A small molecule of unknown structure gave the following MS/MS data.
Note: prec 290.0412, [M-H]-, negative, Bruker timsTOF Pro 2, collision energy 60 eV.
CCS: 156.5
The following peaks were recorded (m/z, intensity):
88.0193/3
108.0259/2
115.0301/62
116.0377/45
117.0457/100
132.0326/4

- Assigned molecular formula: C13H10FN3O2S
- What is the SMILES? Fc1ccc(NS(=O)(=O)c2c[nH]c3ncccc23)cc1
